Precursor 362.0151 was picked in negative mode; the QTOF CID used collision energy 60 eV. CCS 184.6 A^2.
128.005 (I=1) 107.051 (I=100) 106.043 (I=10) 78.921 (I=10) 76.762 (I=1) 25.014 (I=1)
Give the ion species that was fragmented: [M-H]-
Determine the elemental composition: C15H14BrN3O3
Give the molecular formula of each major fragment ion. 106.043 C5H4N3-; 78.921 Br-
Motif-indicating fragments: 78.921 = bromide
Which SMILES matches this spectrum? O=C(O)C1CCN(C(=O)c2cnn(-c3cccc(Br)c3)c2)C1
